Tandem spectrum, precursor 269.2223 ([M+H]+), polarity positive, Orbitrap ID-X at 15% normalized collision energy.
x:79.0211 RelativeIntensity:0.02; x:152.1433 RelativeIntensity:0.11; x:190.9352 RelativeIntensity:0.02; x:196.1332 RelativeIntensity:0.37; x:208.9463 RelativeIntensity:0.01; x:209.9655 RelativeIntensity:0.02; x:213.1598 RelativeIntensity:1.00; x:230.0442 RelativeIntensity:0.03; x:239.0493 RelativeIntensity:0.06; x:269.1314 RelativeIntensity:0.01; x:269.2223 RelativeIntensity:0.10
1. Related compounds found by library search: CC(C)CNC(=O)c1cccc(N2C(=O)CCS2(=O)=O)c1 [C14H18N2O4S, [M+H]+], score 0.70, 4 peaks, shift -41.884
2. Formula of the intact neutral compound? C15H28N2O2
3. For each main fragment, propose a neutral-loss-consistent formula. 213.1598 C11H21N2O2+, 196.1332 C11H18NO2+, 152.1433 C10H18N+
4. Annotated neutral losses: C4H8 (butene) to 213.1598
5. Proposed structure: CC(C)(C)OC(=O)N1CCC2(CCCCC2N)CC1
